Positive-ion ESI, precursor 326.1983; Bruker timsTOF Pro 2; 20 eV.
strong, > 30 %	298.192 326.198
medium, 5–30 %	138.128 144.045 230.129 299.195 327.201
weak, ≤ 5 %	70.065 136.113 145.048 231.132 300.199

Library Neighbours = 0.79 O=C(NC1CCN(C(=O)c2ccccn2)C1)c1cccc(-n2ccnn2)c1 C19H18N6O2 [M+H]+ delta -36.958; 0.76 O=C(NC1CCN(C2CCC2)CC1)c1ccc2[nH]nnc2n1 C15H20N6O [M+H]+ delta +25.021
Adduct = [M+H]+
Neutral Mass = 325.1903
Formula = C18H23N5O
Smiles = O=C(NC1CCN(C2CCCC2)C1)c1cccc(-n2ccnn2)c1
